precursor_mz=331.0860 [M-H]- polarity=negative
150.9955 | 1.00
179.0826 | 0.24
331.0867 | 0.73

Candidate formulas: C17H17ClN2O3 (+1.5 ppm), C13H18F2N4S2 (-2.5 ppm), C10H13F5N4O3 (+7.5 ppm); 81 CHNOPSFCl formulas within 10 ppm
What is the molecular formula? C17H17ClN2O3
What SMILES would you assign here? C1CC1C1NC(=O)CCC1NC(=O)c1c(Cl)oc2ccccc12
MS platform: Bruker timsTOF Pro 2
Energy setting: 20 eV
Collision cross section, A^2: 177.7
